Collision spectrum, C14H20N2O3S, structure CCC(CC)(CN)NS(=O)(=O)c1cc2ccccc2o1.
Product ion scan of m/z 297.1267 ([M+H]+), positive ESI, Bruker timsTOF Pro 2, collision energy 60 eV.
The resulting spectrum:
70.066(19%);71.074(8%);77.039(16%);83.086(15%);84.082(3%)
89.038(18%);91.054(2%);100.113(100%);105.033(6%);109.011(4%)
128.049(3%);133.029(15%)
CCS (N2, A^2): 169.2
